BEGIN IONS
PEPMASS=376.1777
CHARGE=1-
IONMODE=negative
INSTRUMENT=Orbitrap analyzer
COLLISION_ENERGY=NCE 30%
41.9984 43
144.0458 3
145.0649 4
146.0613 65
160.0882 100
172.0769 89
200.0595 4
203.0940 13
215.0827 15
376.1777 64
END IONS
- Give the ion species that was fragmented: [M-H]-
- Assigned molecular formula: C21H23N5O2
- Tentative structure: c1(C)nn(C)c2nc(C)c(C(=O)NC(C)c3ccc4c(c3)CCC(=O)N4)cc12
